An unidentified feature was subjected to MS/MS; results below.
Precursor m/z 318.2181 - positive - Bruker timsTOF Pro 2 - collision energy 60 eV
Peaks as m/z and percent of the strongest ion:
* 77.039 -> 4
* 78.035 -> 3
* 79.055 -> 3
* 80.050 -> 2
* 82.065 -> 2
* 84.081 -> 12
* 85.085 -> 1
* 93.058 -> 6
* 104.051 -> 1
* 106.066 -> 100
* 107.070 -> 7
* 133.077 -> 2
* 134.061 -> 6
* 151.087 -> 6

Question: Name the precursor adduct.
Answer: [M+H]+
Question: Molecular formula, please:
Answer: C18H27N3O2
Question: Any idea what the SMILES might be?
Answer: CC(C)CC(=O)N1CCC(NC(=O)CCc2ccncc2)CC1
